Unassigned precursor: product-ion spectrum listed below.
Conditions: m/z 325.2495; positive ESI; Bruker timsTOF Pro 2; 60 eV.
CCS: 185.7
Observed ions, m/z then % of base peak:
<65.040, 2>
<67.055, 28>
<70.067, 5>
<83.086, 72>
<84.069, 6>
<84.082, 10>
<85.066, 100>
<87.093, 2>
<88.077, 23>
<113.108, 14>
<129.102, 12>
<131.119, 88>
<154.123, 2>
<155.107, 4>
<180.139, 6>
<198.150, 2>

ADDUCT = [M+H]+
NEUTRAL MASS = 324.2413
PRECURSOR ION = C18H33N2O3+
FRAGMENTS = 131.119 C6H15N2O+; 88.077 C4H10NO+; 85.066 C5H9O+; 83.086 C6H11+; 67.055 C5H7+
FORMULA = C18H32N2O3
RDBE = 4
GROUPS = amide; tertiary amine; piperazine
NAME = 1-cyclohexanecarbonyl-4-[2-(oxan-2-yloxy)ethyl]piperazine
SMILES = O=C(C1CCCCC1)N1CCN(CCOC2CCCCO2)CC1
